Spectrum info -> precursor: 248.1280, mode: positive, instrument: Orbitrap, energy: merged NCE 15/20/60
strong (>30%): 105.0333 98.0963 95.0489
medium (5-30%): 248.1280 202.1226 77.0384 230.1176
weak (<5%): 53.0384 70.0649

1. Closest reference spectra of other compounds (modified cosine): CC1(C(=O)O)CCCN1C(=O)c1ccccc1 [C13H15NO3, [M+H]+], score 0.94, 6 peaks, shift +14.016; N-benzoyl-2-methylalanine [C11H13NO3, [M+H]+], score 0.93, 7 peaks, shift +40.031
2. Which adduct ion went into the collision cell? [M+H]+
3. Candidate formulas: C12H19F2NS (+0.4 ppm), C14H17NO3 (-0.5 ppm), C9H18ClN5O (+3.0 ppm), C8H18N5O2P (+3.7 ppm), C9H17F4NO2 (+4.8 ppm); 6 CHNOPSFCl formulas within 5 ppm
4. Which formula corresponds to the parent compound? C14H17NO3
5. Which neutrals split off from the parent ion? H2O (water) to 230.1176; CH2O2 (formic acid (or H2O + CO)) to 202.1226
6. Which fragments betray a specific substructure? 105.0333 = benzoyl; 77.0384 = phenyl
7. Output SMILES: c1cccc(C(=O)N2CCCCC2(C)C(=O)O)c1
